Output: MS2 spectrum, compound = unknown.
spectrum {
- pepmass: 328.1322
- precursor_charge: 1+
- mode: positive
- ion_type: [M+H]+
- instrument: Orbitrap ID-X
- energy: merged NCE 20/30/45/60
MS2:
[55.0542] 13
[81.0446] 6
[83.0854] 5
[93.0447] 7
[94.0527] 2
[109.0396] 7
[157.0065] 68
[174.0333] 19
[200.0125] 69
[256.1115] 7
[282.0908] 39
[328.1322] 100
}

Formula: C14H21N3O4S
Smiles: CCOC(=O)NS(=O)(=O)c1cnccc1NC1CCCCC1
